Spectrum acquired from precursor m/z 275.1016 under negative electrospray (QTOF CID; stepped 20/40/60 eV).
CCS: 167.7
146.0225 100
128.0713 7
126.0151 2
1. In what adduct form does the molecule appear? [M-H]-
2. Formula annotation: C12H15F3N2O2
3. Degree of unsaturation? 5
4. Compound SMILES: CC(C)C(O)CNC(=O)c1ccncc1C(F)(F)F
